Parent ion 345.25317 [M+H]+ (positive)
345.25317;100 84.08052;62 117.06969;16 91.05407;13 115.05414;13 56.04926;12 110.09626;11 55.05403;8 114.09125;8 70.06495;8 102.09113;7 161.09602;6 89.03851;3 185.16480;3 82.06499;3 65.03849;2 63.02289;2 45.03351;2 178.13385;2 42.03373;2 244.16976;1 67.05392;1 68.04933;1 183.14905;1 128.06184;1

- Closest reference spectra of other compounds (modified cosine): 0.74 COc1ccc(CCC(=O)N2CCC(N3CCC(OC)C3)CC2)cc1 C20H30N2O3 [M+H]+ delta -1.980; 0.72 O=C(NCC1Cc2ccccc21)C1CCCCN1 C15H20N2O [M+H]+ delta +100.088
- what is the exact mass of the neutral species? 344.2464
- Formulas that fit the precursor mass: C11H30F2N8O2 (-0.2 ppm), C16H33ClN6 (+1.1 ppm), C21H32N2O2 (-1.4 ppm), C16H32F4N2O (+2.4 ppm), C14H29FN8O (+3.1 ppm); 7 CHNOPSFCl formulas within 5 ppm
- What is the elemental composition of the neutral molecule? C21H32N2O2
- Main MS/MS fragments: 117.06969 C9H9+, 91.05407 C7H7+, 84.08052 C5H10N+
- What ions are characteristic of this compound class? 91.05407 = benzyl/tropylium, 84.08052 = tetrahydropyridinium (piperidine type), 70.06495 = pyrrolinium (proline/pyrrolidine immonium)
- Propose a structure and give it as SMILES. COC1CCN(C2CCN(C(=O)CCCCc3ccccc3)CC2)C1
- Instrument: Orbitrap ID-X, MSn scans merged into one pseudo-MS2
- CE: stepped or merged NCE 20/40/45/60
